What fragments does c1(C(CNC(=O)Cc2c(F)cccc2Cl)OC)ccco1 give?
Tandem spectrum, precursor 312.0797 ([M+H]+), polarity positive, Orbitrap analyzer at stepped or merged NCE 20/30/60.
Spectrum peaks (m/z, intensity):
Intense (>30%): 110.0595 [C6H8NO+]	143.0055 [C7H5ClF+]. Moderate (5-30%): 67.0539 [C5H7+]	82.0648 [C5H8N+]	83.0488 [C5H7O+]	280.0536 [C14H12ClFNO2+]. Faint (<5%): 44.0129 [CH2NO+]	65.0383 [C5H5+]	67.0414 [C4H5N+]	80.0491 [C5H6N+].
